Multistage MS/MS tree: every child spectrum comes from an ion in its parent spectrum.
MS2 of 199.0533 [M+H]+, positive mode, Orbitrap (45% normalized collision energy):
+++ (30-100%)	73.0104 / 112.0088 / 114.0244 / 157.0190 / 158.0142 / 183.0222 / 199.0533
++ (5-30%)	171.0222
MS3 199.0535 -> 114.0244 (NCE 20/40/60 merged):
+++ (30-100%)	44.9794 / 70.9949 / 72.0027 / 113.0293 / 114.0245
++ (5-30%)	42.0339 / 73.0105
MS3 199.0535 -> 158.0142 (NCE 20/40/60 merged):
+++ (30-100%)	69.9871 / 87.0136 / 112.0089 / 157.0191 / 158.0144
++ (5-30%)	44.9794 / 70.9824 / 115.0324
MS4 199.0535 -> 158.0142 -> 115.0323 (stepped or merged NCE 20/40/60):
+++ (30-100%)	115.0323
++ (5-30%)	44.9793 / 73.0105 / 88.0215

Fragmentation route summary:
C8H11N2O2S+ -(C4H5O2)-> C4H6N2S+
C8H11N2O2S+ -(C3H5)-> C5H6N2O2S+
{"formula": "C8H10N2O2S", "smiles": "C1(Nc2nc(C)c(C(=O)O)s2)CC1", "name": "2-(cyclopropylamino)-4-methyl-1,3-thiazole-5-carboxylic acid"}
